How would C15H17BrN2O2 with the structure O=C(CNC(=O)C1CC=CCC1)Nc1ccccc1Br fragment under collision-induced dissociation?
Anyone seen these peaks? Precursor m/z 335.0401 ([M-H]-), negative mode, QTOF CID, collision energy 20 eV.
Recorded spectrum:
• [78.9196, 25] = Br-
• [164.0716, 62] = C9H10NO2-
• [169.9595, 63] = C6H5BrN-
• [226.9816, 9] = C8H8BrN2O-
• [335.0411, 100] = C15H16BrN2O2-
